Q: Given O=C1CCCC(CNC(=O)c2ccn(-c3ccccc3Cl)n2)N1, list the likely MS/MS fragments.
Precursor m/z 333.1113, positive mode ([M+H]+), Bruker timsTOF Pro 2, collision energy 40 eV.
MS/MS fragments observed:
HIGH (>30%):
205.017 [C10H6ClN2O+]
MID (5-30%):
112.077 [C6H10NO+] 142.054 297.090 315.102 [C16H16ClN4O+]
LOW (<5%):
84.082 [C5H10N+] 204.033 [C10H7ClN3+] 223.028
